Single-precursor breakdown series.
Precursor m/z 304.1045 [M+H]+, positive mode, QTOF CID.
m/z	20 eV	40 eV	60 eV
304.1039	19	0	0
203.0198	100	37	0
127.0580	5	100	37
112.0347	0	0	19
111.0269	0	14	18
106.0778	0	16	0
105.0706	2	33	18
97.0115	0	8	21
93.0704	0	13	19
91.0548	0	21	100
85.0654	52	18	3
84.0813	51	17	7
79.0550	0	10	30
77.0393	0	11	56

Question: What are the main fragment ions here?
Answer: 203.0198 C8H11O2S2+; 127.0580 C7H11S+; 85.0654 C5H9O+; 84.0813 C5H10N+
Question: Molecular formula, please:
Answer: C13H21NO3S2
Question: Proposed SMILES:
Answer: CC(C)(C)c1ccc(S(=O)(=O)NC2CCCOC2)s1
